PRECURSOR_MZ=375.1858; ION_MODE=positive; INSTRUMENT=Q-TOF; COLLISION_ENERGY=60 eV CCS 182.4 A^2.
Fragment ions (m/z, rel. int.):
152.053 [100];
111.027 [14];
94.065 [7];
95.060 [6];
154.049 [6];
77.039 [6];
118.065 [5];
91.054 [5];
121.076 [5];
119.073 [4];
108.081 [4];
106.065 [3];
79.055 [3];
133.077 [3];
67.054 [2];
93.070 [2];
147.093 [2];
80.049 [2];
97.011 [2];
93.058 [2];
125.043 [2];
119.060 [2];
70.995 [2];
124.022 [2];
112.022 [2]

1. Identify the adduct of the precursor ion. [M+H]+
2. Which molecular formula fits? C19H26N4O2S
3. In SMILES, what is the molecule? CN(Cc1nc2c(s1)CCCC2)C(=O)C1CCCOC1c1ccnn1C
